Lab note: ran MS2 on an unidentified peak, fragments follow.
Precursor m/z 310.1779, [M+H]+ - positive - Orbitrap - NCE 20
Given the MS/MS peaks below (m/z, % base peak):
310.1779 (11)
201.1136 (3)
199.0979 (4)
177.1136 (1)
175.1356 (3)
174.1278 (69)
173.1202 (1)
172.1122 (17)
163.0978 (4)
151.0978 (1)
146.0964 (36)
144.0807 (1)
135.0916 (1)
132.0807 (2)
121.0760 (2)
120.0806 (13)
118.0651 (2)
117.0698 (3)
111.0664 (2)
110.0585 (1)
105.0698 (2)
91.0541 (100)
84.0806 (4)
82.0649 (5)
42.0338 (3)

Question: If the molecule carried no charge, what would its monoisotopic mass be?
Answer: 309.1702
Question: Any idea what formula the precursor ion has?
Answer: C16H20N7+
Question: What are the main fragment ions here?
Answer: 174.1278 C12H16N+, 172.1122 C12H14N+, 146.0964 C10H12N+, 120.0806 C8H10N+, 91.0541 C7H7+
Question: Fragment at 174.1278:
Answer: C12H16N+
Question: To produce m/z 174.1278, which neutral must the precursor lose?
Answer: C4H4N6
Question: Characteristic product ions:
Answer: 91.0541 = benzyl/tropylium; 84.0806 = tetrahydropyridinium (piperidine type)
Question: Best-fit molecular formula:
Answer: C16H19N7
Question: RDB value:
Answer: 11
Question: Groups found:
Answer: tertiary amine, aniline nitrogen, benzene ring, piperidine
Question: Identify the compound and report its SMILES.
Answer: c1ccc(CN2CCC(Nc3ccc4nnnn4n3)CC2)cc1
